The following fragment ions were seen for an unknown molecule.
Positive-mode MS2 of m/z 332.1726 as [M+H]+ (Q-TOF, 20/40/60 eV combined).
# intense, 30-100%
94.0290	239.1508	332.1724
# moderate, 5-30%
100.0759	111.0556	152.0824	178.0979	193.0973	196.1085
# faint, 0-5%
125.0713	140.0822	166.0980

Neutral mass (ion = [M+H]+): 332.1726 - 1.0073 = 331.1653 Da.
Within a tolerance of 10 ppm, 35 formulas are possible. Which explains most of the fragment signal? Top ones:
C13H22FN5O4 -0.8 ppm, 100%
C14H26N3O4P -2.3 ppm, 100%
C16H21N5O3 +2.7 ppm, 100%
Parsimony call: C16H21N5O3 (+2.7 ppm, RDBE 9) beats C13H22FN5O4, which covers the fragments equally but needs more heteroatom kinds.
MS2 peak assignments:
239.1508 C11H19N4O2+, loss of C5H3NO
193.0973 C10H13N2O2+, loss of C6H9N3O
178.0979 C9H12N3O+, loss of C7H10N2O2
152.0824 C7H10N3O+, loss of C9H12N2O2
94.0290 C5H4NO+, loss of C11H18N4O2
Rough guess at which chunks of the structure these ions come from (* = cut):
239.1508 *N1CCOC(CN(C)c2nccn(C)c2=O)C1
193.0973 *CC1CN(C(=O)c2cc[nH]c2)CCO1
178.0979 *CC(*)CN(C)c1nccn(C)c1=O
152.0824 *CN(C)c1nccn(C)c1=O
Hence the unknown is CN(CC1CN(C(=O)c2cc[nH]c2)CCO1)c1nccn(C)c1=O, corresponding to C16H21N5O3.
